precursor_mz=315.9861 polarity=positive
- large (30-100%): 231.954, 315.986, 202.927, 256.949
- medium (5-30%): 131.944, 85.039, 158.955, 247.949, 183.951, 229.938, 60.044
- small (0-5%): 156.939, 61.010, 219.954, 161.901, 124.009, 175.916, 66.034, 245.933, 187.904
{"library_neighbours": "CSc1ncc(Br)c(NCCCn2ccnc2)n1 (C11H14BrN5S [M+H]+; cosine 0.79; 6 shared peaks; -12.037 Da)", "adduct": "[M+H]+", "formula": "C9H10BrN5OS", "fragments": "231.954 C6H7BrN3S+; 202.927 C5H4BrN2S+; 183.951 C5H3BrN3+; 158.955 C4H4BrN2+; 85.039 C3H5N2O+", "groups": "thioether, pyrimidine, aryl bromide", "smiles": "CSc1ncc(Br)c(NCc2nnc(C)o2)n1", "instrument": "Orbitrap ID-X", "collision_energy": "NCE 20/30/60 merged"}
